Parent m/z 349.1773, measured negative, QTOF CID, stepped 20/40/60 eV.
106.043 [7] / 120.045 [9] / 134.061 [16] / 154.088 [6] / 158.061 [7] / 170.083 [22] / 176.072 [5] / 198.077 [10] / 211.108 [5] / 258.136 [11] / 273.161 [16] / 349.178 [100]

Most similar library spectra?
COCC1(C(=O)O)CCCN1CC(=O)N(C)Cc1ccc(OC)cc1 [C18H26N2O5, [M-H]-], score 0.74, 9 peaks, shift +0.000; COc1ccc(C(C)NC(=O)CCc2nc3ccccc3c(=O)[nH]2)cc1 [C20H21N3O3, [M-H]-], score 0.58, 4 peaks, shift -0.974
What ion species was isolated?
[M-H]-
Possible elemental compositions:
C24H24F2 (-0.1 ppm), C18H26N2O5 (+1.2 ppm), C13H26F4N2O4 (+4.9 ppm), C18H29ClF2O2 (+6.2 ppm); 44 CHNOPSFCl formulas within 10 ppm
Elemental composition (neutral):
C18H26N2O5
Composition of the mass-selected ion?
C18H25N2O5-
2D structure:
COCC1(C(=O)O)CCCN1CC(=O)N(C)Cc1ccccc1OC
